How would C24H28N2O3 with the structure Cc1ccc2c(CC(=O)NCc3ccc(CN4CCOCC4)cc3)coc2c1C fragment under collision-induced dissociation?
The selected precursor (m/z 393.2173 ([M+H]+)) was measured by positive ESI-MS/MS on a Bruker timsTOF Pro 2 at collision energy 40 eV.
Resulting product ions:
| 93.070 | 8 |
| 105.070 | 69 |
| 120.081 | 70 |
| 159.081 | 100 |
| 161.095 | 7 |
| 187.076 | 9 |
| 202.087 | 12 |
| 306.150 | 57 |
